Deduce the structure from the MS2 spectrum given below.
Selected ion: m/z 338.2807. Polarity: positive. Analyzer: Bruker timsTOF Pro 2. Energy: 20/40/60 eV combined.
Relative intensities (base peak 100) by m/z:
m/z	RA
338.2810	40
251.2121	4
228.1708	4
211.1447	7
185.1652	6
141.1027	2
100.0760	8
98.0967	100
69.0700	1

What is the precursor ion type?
[M+H]+
Assigned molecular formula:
C19H35N3O2
Which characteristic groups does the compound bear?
tertiary amine; urea; piperidine; morpholine; long alkyl chain
Putative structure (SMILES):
O=C(NC1CCCCCCC1)N1CCC(CN2CCOCC2)CC1
